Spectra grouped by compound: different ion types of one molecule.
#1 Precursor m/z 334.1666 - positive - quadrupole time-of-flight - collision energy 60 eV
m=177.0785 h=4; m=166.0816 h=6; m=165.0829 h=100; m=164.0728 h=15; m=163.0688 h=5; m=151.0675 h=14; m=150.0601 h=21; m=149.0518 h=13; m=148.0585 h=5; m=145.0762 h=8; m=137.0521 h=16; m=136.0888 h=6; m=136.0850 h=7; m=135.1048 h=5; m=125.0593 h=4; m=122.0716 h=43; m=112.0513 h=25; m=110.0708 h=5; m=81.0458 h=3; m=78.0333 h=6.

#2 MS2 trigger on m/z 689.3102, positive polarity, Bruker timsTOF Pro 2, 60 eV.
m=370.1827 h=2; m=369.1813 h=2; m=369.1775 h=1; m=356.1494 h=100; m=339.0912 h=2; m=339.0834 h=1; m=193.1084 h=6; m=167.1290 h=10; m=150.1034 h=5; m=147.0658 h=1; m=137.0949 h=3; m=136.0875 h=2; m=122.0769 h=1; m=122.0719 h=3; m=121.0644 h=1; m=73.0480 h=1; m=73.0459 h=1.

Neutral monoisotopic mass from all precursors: 333.1593 from 334.1666 as [M+H]+; 333.1605 from 689.3102 as [2M+Na]+.
Write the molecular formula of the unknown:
C16H20FN5O2
Annotated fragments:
from the [2M+Na]+ precursor, 356.1494 C16H20FN5NaO2+
Propose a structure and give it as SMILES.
CCCN1CCN(C(=O)Cn2ncn(C)c2=O)c2cc(F)ccc21
